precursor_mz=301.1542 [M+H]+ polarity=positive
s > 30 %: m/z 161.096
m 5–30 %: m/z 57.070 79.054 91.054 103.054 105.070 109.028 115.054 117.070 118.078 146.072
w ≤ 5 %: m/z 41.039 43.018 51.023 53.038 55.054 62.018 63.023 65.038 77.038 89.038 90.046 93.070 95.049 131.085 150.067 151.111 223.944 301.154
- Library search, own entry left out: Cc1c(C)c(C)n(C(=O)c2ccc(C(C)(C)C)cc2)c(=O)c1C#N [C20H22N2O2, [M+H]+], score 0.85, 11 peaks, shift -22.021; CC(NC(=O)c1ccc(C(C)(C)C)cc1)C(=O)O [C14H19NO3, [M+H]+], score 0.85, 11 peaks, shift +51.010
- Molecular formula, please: C17H20N2O3
- Composition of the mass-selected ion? C17H21N2O3+
- Key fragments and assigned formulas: 161.096 C11H13O+; 146.072 C10H10O+; 118.078 C9H10+; 117.070 C9H9+; 109.028 C6H5O2+
- Can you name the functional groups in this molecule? amide; benzene ring; furan
- Inferred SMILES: Cc1occc1C(=O)NNC(=O)c1ccc(C(C)(C)C)cc1
- Instrument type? Orbitrap ID-X, MSn scans merged into one pseudo-MS2
- CE: stepped or merged NCE 15/20/40/60
